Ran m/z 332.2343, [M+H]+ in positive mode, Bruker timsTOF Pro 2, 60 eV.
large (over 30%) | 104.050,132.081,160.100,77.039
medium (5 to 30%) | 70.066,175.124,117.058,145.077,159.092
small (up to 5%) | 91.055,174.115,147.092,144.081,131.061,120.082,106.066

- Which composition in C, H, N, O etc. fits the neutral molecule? C19H29N3O2
- What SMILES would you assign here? O=C(CCc1ccncc1)NC1CCN(C2CCCCC2O)CC1
